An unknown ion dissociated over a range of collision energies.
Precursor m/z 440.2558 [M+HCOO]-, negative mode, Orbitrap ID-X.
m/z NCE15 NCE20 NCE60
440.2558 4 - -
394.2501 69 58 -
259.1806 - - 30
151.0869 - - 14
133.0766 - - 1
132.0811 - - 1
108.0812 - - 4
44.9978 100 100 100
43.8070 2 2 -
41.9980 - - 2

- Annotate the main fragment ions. 394.2501 C24H32N3O2-, 259.1806 C16H23N2O-
- Chemical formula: C24H33N3O2
- Any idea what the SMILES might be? CCc1ccc(CNC(=O)CC2CCN(C(=O)c3[nH]c(C)c(C)c3C)CC2)cc1
